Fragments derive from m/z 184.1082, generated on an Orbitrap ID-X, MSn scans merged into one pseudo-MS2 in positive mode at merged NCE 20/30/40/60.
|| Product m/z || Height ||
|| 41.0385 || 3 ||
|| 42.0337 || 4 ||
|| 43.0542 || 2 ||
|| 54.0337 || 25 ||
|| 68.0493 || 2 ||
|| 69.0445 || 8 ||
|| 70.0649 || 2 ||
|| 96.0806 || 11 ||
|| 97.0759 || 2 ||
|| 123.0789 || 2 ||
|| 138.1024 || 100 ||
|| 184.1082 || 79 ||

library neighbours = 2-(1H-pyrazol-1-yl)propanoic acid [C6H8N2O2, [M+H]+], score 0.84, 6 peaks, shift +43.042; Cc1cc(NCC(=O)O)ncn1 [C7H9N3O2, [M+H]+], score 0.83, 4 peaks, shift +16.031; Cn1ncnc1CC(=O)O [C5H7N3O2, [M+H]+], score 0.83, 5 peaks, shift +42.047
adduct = [M+H]+
formula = C8H13N3O2
fragments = 138.1024 C7H12N3+
rdbe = 4
smiles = CC(C)c1nc(CC(=O)O)n(C)n1
